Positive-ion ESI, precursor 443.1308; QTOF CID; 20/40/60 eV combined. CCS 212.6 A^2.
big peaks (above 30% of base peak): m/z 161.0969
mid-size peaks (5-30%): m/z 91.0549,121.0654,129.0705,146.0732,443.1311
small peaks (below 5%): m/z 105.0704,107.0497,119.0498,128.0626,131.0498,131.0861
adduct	[M+H]+
formula	C22H23ClN4O2S
precursor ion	C22H24ClN4O2S+
groups	amide; methoxy; thioether; benzene ring; aryl chloride
smiles	COc1ccc(C(NC(=O)CSc2nnc(-c3ccc(Cl)cc3)n2C)C2CC2)cc1
